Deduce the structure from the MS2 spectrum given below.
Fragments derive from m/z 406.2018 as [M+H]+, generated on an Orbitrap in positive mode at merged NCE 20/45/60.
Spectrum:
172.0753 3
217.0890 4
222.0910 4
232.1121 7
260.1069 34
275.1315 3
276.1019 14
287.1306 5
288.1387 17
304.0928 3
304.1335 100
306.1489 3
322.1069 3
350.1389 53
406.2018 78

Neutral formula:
C25H27NO4
2D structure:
c1(C(OC(C)(C)C)C(=O)O)c(C)nc2ccccc2c1-c1ccc2c(c1)CCCO2
